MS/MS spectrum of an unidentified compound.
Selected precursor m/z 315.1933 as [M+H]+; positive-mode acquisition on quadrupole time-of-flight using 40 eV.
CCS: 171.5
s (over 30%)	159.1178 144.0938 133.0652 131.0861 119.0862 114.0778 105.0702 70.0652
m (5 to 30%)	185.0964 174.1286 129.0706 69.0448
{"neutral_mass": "314.1855", "diagnostic_ions": "70.0652 = pyrrolinium (proline/pyrrolidine immonium)", "formula": "C16H22N6O", "rdbe": "9", "smiles": "c1ccc(C)c(C2CCCN2C(=O)NCc2nnn(C)n2)c1C", "name": "2-(2,6-dimethylphenyl)-N-[(2-methyl-2H-1,2,3,4-tetrazol-5-yl)methyl]pyrrolidine-1-carboxamide"}
